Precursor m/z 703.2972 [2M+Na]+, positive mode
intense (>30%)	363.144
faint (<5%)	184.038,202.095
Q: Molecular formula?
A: C18H20N4O3
Q: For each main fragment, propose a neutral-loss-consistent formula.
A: 184.038 C9H7NNaO2+
Q: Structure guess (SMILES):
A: Cc1nnc(C23CCC2CCN3C(=O)c2ccc(C3CC3)nc2O)o1
Q: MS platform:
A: Bruker timsTOF Pro 2
Q: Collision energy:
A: 40 eV
Q: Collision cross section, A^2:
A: 255.2
